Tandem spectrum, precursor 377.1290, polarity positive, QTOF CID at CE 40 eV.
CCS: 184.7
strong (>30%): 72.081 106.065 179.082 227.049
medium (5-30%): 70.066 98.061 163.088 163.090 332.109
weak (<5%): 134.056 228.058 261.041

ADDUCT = [M+H]+
FORMULA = C17H20N4O4S
GROUPS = amide, aniline nitrogen, sulfonamide, benzene ring, pyrrolidine
SMILES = NC(=O)Cc1ccc(NS(=O)(=O)c2c[nH]c(C(=O)N3CCCC3)c2)cc1
NAME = 2-{4-[5-(pyrrolidine-1-carbonyl)-1H-pyrrole-3-sulfonamido]phenyl}acetamide
